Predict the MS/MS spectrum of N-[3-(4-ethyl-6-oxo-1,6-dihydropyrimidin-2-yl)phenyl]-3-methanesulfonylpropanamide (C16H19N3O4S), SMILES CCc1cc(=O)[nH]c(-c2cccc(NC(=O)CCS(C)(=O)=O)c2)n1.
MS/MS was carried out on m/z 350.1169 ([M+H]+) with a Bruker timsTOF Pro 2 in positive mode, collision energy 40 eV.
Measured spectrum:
abundant | 270.124 [C15H16N3O2+],216.114 [C12H14N3O+],215.106,98.061
less abundant | 252.114 [C15H14N3O+],242.093 [C13H12N3O2+],199.088 [C12H11N2O+],173.072 [C10H9N2O+],119.061,73.029
low abundance | 350.121,228.127,227.119,188.095,135.011 [C4H7O3S+]
